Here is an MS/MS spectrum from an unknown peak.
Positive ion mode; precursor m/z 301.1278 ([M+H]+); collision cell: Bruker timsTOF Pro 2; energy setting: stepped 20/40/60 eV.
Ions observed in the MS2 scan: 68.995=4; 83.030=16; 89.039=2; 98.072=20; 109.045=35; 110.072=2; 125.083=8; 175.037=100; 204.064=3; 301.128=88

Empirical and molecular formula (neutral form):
C13H15F3N4O
Can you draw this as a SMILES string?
Cc1nc(CCNCc2cccc(OC(F)(F)F)c2)n[nH]1
